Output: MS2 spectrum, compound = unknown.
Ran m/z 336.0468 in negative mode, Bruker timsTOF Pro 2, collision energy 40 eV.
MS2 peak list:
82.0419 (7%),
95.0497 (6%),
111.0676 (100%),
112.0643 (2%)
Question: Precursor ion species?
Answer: [M-H]-
Question: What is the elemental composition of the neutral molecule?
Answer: C13H16BrN5O
Question: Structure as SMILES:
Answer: Cc1ccc(Br)c(CNC(=O)NCc2nc(C)n[nH]2)c1
